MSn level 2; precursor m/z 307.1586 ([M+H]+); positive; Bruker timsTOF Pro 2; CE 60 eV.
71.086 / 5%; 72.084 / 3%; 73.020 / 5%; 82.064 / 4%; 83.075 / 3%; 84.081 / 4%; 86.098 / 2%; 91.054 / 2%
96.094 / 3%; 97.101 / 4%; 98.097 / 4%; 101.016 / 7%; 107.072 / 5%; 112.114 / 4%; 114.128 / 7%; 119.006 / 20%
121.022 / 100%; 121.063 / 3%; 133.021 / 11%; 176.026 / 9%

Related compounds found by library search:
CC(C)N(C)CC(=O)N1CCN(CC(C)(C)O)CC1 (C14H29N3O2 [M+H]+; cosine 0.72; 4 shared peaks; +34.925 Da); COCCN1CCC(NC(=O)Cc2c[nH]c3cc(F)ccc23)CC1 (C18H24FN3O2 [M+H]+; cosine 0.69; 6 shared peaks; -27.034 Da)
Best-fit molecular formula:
C12H20F2N4O3
Compound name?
1-{[3-(difluoromethyl)-1,2,4-oxadiazol-5-yl]methyl}-3-(3-ethyl-2-hydroxypentyl)urea
Give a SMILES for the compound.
CCC(CC)C(O)CNC(=O)NCc1nc(C(F)F)no1
